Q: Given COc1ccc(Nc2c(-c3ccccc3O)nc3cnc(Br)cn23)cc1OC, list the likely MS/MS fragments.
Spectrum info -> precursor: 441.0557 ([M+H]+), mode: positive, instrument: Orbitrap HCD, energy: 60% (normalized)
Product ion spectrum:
174.9498 = 999; 201.9607 = 997; 152.0703 = 660; 138.0546 = 623; 277.9924 = 599; 125.0593 = 579; 183.9502 = 330; 95.0488 = 183
